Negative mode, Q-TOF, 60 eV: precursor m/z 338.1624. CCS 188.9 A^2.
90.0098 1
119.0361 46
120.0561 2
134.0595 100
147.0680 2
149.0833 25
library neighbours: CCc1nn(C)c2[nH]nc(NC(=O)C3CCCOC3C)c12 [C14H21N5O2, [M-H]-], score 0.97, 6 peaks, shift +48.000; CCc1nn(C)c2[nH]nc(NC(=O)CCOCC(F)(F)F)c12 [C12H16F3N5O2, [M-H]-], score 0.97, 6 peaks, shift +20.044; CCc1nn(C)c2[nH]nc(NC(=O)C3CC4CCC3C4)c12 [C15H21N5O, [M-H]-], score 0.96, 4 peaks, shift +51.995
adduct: [M-H]-
neutral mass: 339.1695
formula: C18H21N5O2
smiles: CCc1nn(C)c2[nH]nc(NC(=O)C3CCc4ccc(OC)cc43)c12
name: N-{4-ethyl-6-methyl-1H,6H-[1,2]diazolo[3,4-c]pyrazol-3-yl}-6-methoxy-2,3-dihydro-1H-indene-1-carboxamide
